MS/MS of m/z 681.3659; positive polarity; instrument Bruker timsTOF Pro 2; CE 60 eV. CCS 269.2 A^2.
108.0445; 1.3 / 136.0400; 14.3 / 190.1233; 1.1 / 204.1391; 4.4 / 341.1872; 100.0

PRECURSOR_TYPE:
[2M+H]+
So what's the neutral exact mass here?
340.1787
Identify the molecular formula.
C20H24N2O3
What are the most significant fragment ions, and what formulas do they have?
341.1872 C20H25N2O3+; 204.1391 C13H18NO+; 136.0400 C7H6NO2+
Functional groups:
amide, methoxy, benzene ring, pyridine, piperidine
SMILES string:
COc1ccccc1CC1CCN(C(=O)c2ccn(C)c(=O)c2)CC1
